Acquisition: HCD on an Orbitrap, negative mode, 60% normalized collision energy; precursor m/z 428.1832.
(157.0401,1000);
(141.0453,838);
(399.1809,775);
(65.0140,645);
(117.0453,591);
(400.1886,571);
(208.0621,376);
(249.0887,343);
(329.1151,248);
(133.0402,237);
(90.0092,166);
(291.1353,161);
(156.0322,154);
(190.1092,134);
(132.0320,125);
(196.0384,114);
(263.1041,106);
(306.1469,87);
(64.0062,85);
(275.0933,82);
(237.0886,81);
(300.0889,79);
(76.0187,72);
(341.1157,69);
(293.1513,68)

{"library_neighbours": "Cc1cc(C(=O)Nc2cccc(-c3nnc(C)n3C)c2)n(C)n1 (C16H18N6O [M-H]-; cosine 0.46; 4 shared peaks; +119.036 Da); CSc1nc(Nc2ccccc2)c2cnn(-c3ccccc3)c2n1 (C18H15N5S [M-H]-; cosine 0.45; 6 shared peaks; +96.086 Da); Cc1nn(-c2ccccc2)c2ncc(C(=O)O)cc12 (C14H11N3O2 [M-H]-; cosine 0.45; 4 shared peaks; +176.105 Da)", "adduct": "[M-H]-", "neutral_mass": "429.1913", "formula": "C23H23N7O2", "precursor_ion": "C23H22N7O2-", "fragments": "400.1886 C22H22N7O-, 399.1809 C22H21N7O-, 329.1151 C18H13N6O-, 306.1469 C16H16N7-, 291.1353 C16H15N6-, 263.1041 C14H11N6-, 249.0887 C13H9N6-, 208.0621 C11H6N5-", "neutral_losses": "CO (carbon monoxide) to 400.1886", "rdbe": "16", "smiles": "CN1CCN(c2nc(Nc3ccc4c(c3)OCO4)c3cnn(-c4ccccc4)c3n2)CC1"}
